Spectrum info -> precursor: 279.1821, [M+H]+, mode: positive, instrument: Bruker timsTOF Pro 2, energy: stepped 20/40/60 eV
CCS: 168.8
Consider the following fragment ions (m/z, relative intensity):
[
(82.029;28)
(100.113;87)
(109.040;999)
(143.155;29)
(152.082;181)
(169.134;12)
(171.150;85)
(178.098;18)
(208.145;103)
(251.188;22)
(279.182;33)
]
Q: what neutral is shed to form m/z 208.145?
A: C3H5NO
Q: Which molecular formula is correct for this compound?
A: C14H22N4O2
Q: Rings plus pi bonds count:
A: 6
Q: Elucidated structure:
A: [nH]1ncc(C(=O)N2CCN(CC(C)C)C(=O)C2C)c1C
Q: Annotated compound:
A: 3-methyl-4-(5-methyl-1H-pyrazole-4-carbonyl)-1-(2-methylpropyl)piperazin-2-one
